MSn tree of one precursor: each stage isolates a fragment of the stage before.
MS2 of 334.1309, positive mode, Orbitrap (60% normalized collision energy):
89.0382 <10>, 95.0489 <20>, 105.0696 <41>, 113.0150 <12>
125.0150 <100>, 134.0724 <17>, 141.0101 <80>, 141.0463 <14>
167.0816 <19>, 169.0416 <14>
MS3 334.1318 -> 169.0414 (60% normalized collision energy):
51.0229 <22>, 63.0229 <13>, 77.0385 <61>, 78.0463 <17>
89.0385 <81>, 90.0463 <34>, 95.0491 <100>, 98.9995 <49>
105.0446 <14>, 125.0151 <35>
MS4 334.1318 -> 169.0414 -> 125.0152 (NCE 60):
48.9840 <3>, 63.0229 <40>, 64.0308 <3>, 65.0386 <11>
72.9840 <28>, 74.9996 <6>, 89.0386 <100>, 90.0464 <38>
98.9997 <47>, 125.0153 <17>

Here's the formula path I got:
C17H21ClN3O2+ -(C8H11N3O)-> C9H10ClO+ -(C2H4O)-> C7H6Cl+
1. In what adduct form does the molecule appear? [M+H]+
2. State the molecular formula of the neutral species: C17H20ClN3O2
3. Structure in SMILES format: CCOc1cc(Cl)ccc1CNC(=O)c1cc(C2CC2)n(C)n1
